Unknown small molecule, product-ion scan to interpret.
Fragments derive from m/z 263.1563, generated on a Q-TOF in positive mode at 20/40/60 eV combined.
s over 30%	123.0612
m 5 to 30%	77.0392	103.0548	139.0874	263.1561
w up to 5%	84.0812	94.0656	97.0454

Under [M+H]+, neutral M equals 263.1563 - 1.0073 = 262.1490 Da.
10 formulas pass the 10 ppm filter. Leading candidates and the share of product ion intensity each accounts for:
C15H19FN2O +3.4 ppm, 100%
C15H22N2S -5.1 ppm, 17%
C18H18N2 +7.7 ppm, 17%
C8H16F2N8 +9.2 ppm, 93%
Record: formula C15H19FN2O; mass accuracy +3.4 ppm; RDBE 7; chosen by fragment support.
Reading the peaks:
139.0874 C7H11N2O+, loss of C8H9F
123.0612 C8H8F+, loss of C7H12N2O
103.0548 C8H7+, loss of C7H13FN2O
Proposed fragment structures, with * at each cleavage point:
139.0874 *N1CCCC12CCNC2=O
123.0612 *Cc1ccc(F)c(C)c1
103.0548 *Cc1ccc(*)c(C)c1
Spectrum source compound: Cc1cc(CN2CCCC23CCNC3=O)ccc1F, C15H19FN2O.
